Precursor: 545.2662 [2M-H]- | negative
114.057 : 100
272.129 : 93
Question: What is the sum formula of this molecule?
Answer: C16H19NO3
Question: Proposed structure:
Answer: O=C(O)C1CCN(C(=O)Cc2ccc3c(c2)CCC3)C1
Question: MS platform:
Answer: Bruker timsTOF Pro 2
Question: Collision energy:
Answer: 40 eV
Question: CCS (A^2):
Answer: 228.1
